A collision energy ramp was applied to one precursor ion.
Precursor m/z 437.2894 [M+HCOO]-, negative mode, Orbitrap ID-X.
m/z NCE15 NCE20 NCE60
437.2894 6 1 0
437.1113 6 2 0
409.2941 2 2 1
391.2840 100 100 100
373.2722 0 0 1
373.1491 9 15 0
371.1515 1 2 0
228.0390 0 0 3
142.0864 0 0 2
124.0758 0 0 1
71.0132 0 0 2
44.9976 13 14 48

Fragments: 391.2840 C24H39O4-, 44.9976 CHO2-
Formula: C24H40O4
Class: Steroids and steroid derivatives / Bile acids, alcohols and derivatives
Np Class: Terpenoids > Steroids > Cholane steroids
Smiles: CC(CCC(=O)O)C1CCC2C3C(O)CC4CC(O)CCC4(C)C3CCC12C
